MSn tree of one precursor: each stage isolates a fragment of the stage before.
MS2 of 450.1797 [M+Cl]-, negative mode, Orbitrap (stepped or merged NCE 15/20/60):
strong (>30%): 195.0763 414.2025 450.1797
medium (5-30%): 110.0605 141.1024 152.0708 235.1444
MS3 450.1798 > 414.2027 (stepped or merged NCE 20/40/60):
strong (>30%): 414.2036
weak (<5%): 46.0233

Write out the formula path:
C22H29ClN3O5- -(ClH)-> C22H28N3O5-
Molecular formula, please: C22H29N3O5. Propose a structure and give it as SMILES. COC(=O)c1c(C)[nH]c(C(=O)N2CCC(CC(=O)NCc3ccc(C)o3)CC2)c1C.
